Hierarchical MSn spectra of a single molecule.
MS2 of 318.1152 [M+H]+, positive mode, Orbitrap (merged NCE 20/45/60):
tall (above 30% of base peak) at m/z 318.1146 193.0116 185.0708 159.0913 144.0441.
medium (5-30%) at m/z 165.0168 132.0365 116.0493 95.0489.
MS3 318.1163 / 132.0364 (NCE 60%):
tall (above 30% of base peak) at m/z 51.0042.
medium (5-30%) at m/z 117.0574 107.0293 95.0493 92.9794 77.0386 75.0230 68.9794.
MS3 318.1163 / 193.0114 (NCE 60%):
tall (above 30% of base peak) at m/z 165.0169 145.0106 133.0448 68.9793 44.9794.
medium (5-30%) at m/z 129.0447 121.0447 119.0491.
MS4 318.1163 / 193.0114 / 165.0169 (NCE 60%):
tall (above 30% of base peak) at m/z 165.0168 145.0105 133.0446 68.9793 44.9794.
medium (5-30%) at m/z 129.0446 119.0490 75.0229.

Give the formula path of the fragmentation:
C15H14F2N5O+, minus C11H10N2O gives C4H4F2N3+
Neutral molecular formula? C15H13F2N5O
Structure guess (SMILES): Cc1nn(-c2ccccc2)cc1C(=O)Nc1cnn(C(F)F)c1
